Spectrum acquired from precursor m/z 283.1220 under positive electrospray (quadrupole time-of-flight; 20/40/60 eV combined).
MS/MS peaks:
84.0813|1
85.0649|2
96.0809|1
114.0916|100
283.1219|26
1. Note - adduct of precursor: [M+H]+
2. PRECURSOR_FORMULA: C14H20ClN2O2+
3. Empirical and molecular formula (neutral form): C14H19ClN2O2
4. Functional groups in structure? amide; alcohol; tertiary amine; benzene ring; pyrrolidine; aryl chloride
5. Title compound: N-(2-chlorophenyl)-3-[(2S)-2-(hydroxymethyl)pyrrolidin-1-yl]propanamide
6. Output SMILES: O=C(CCN1CCCC1CO)Nc1ccccc1Cl
